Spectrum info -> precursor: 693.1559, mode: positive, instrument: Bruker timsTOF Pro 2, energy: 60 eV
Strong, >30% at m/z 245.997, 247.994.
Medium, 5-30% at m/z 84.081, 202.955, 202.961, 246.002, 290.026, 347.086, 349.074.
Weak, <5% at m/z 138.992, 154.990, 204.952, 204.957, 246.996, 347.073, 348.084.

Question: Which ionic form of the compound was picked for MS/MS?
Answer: [2M+H]+
Question: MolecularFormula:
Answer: C14H19ClN2O4S
Question: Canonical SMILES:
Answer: CC1CN(C(=O)c2cc(S(=O)(=O)N(C)C)ccc2Cl)CCO1
Question: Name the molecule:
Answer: 4-chloro-N,N-dimethyl-3-(2-methylmorpholine-4-carbonyl)benzene-1-sulfonamide
